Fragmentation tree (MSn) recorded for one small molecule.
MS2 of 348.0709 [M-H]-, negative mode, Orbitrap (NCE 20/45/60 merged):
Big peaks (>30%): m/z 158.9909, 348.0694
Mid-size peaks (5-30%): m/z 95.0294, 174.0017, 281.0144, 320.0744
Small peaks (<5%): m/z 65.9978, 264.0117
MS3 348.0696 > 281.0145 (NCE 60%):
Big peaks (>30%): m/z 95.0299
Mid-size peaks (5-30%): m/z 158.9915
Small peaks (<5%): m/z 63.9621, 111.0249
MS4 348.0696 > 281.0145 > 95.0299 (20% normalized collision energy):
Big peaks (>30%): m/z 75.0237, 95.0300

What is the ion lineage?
C17H15FNO4S- -(C2H8FO)-> C15H7NO3S-
Neutral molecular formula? C17H16FNO4S. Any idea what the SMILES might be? O=S(=O)(Nc1ccc2c(c1)OC1(CCCC1)O2)c1ccc(F)cc1. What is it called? 4-fluoro-N-(spiro[1,3-benzodioxole-2,1'-cyclopentan]-5-yl)benzenesulfonamide.
